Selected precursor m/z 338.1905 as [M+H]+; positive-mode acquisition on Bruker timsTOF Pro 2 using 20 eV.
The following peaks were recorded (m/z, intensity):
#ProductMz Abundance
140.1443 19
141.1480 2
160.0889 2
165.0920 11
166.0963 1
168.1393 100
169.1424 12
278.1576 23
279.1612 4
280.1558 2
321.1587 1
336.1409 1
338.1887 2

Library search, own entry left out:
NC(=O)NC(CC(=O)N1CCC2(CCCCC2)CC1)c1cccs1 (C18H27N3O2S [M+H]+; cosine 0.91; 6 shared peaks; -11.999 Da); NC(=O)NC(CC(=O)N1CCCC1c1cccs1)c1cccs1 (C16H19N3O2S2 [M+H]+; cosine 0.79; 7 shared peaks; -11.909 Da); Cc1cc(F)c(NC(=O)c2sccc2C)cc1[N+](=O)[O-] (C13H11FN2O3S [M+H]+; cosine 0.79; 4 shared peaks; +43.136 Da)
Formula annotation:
C17H27N3O2S
What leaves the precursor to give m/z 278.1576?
CH4N2O
Rings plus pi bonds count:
6
Identify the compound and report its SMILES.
CCCC1CCCN(C(=O)CC(NC(N)=O)c2cccs2)CC1
Give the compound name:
[3-oxo-3-(4-propylazepan-1-yl)-1-(thiophen-2-yl)propyl]urea
